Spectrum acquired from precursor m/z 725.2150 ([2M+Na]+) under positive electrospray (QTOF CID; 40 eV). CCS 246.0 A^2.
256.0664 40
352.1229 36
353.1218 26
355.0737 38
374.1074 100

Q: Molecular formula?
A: C17H21NO5S
